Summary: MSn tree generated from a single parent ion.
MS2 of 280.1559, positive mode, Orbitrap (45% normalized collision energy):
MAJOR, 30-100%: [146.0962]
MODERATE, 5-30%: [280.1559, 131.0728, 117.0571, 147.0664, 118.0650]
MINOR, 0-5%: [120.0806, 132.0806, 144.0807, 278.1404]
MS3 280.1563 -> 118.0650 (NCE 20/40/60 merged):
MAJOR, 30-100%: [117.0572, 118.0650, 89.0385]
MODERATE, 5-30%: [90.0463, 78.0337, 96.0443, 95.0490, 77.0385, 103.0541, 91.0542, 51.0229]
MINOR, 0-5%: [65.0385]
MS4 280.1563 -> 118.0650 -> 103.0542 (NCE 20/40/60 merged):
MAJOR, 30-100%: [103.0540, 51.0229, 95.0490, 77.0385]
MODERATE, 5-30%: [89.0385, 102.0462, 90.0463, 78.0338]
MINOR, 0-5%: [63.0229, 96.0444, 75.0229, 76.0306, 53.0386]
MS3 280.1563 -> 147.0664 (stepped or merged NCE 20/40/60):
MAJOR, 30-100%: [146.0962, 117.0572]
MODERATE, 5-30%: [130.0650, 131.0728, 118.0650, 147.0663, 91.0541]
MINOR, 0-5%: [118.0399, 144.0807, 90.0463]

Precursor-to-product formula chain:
C16H18N5+ -(C8H10N4)-> C8H8N+ -(HN)-> C8H7+
C16H18N5+ -(C9H11N)-> C7H7N4+
ADDUCT: [M+H]+
FORMULA: C16H17N5
SMILES: c1ccc(C2CCN(c3ncnc4[nH]ccc34)CC2)nc1
